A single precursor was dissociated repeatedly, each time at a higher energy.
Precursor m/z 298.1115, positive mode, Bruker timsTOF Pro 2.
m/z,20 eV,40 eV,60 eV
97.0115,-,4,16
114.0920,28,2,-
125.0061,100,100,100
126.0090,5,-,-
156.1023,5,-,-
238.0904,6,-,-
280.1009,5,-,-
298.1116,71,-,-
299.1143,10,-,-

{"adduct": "[M+H]+", "fragments": "125.0061 C6H5OS+; 114.0920 C6H12NO+; 97.0115 C5H5S+", "formula": "C14H19NO4S", "smiles": "Cc1ccc(C(=O)N(CCC(=O)O)CC2CCCO2)s1"}
